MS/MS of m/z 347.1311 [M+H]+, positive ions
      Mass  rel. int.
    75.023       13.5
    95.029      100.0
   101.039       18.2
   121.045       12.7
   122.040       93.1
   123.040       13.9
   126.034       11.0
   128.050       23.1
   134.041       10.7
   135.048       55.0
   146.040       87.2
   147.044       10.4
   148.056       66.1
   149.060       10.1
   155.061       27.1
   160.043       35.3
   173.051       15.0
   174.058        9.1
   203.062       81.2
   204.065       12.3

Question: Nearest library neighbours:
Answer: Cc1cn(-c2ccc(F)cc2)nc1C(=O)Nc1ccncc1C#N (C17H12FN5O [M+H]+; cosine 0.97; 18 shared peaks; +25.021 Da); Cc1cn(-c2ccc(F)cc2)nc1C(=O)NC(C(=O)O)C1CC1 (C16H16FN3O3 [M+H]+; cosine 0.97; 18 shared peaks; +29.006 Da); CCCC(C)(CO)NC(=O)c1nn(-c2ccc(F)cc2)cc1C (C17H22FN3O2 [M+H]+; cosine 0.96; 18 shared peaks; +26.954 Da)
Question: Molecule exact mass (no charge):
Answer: 346.1230
Question: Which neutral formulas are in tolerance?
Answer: C20H15FN4O (+2.4 ppm), C16H20F2O6 (+3.0 ppm), C14H22F4O3S (+3.6 ppm), C13H24F2O6S (-6.8 ppm); 80 CHNOPSFCl formulas within 10 ppm
Question: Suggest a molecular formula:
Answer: C20H15FN4O
Question: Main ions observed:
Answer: 203.062 C11H8FN2O+, 160.043 C9H5FN2+, 155.061 C10H7N2+, 146.040 C9H5FN+, 95.029 C6H4F+
Question: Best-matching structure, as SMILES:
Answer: Cc1cn(-c2ccc(F)cc2)nc1C(=O)N1CCc2ccc(C#N)cc21
Question: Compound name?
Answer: 1-[1-(4-fluorophenyl)-4-methyl-1H-pyrazole-3-carbonyl]-2,3-dihydro-1H-indole-6-carbonitrile
Question: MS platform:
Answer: Bruker timsTOF Pro 2
Question: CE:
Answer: 60 eV
Question: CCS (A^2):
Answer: 185.8
